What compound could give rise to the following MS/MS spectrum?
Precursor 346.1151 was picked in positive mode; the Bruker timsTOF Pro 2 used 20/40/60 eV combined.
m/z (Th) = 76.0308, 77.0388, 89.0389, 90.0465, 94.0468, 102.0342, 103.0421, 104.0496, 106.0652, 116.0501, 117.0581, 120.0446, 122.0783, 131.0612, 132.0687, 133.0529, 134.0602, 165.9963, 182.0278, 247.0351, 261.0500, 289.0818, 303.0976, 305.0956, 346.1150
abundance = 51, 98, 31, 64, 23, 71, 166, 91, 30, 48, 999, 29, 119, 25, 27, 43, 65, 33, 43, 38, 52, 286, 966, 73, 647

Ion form [M+H]+; neutral M computed as 346.1151 - 1.0073 = 345.1078.
The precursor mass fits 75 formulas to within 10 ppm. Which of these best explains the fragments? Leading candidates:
C11H11F4N9 +1.4 ppm, 96%
C15H15N5O5 +1.5 ppm, 96%
C13H17F2N5O2S +2.1 ppm, 100%
C16H11N9O -2.4 ppm, 95%
C10H16ClN9O3 +3.9 ppm, 97%
Assigned: C13H17F2N5O2S; ppm error +2.1; rings + double bonds 7.
Given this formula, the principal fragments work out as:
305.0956 C13H15N5O2S+, loss of F2H3
122.0783 C5H10F2N+, loss of C8H8N4O2S
77.0388 C6H5+, loss of C7H13F2N5O2S; phenyl
Best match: N-(2,2-difluoroethyl)-3-(1-methyl-1H-1,2,3,4-tetrazol-5-yl)-N-propylbenzene-1-sulfonamide (C13H17F2N5O2S), SMILES n1nc(-c2cccc(S(=O)(=O)N(CCC)CC(F)F)c2)n(C)n1
